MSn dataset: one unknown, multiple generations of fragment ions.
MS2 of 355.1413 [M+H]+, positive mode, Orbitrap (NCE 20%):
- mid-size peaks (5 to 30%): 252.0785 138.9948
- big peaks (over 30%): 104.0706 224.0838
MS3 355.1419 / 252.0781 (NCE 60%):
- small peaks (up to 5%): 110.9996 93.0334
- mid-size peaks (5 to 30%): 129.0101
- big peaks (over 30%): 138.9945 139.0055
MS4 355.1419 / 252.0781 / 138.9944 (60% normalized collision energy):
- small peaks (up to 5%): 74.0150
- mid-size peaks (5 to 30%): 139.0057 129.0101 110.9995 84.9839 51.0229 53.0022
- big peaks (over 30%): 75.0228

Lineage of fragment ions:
C17H24ClN2O4+, minus C4H9NO2 gives C13H15ClNO2+, minus C6H11NO gives C7H4ClO+
- State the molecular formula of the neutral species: C17H23ClN2O4
- Enter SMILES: COC(=O)CCNC(=O)C(CC(C)C)NC(=O)c1ccc(Cl)cc1
